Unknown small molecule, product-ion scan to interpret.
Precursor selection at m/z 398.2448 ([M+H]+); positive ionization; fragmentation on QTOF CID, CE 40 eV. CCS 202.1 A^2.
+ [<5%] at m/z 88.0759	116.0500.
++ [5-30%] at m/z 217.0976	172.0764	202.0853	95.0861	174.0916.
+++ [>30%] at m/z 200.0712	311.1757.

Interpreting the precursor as [M+H]+ gives M = 398.2448 - 1.0073, i.e. 397.2375 Da.
Searched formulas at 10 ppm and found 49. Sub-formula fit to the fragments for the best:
C16H31N9OS +0.7 ppm, 100%
C14H33FN7O3P +2.2 ppm, 89%
C23H31N3O3 +2.5 ppm, 100%
C18H32ClN7O +4.6 ppm, 89%
Rather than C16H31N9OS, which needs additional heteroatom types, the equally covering C23H31N3O3 is selected (+2.5 ppm, RDBE 10).
Reading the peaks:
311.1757 C19H23N2O2+, loss of morpholine (C4H9NO)
217.0976 C12H13N2O2+, loss of C11H19NO
202.0853 C12H12NO2+, loss of C11H20N2O
200.0712 C12H10NO2+, loss of C11H22N2O
174.0916 C11H12NO+, loss of C12H20N2O2
172.0764 C11H10NO+, loss of C12H22N2O2
95.0861 C7H11+, loss of C16H21N3O3
Likely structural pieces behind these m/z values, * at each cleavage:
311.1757 *C1(CNC(=O)c2cc3cc(OC)ccc3nc2C)CCCCC1
217.0976 *NC(=O)c1cc2cc(OC)ccc2nc1C
202.0853 *C(=O)c1cc2cc(OC)ccc2nc1C
200.0712 *C(=O)c1cc2cc(OC)ccc2nc1C
The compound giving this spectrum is 6-methoxy-2-methyl-N-{[1-(morpholin-4-yl)cyclohexyl]methyl}quinoline-3-carboxamide, C23H31N3O3, SMILES COc1ccc2nc(C)c(C(=O)NCC3(N4CCOCC4)CCCCC3)cc2c1.
